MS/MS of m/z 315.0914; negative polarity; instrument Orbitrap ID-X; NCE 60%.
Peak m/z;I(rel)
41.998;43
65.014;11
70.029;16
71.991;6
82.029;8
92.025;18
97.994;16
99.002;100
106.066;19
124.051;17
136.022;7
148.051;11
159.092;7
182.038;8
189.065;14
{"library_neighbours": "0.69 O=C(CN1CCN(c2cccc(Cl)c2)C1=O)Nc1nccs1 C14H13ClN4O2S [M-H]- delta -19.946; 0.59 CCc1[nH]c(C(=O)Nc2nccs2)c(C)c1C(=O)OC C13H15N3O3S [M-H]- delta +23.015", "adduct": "[M-H]-", "candidate_formulas": "C12H20ClF3N2S (-0.3 ppm), C11H21FO7S (-1.7 ppm), C8H19ClFN6O2P (+2.2 ppm), C15H16N4O2S (-2.3 ppm), C7H18ClFN8OS (-3.2 ppm); 27 CHNOPSFCl formulas within 5 ppm", "formula": "C15H16N4O2S", "groups": "lactam, urea, benzene ring, piperazine, thiazole", "smiles": "c1cccc(C)c1NC(=O)N1CCN(c2nccs2)C(=O)C1", "name": "N-(2-methylphenyl)-3-oxo-4-(1,3-thiazol-2-yl)piperazine-1-carboxamide"}
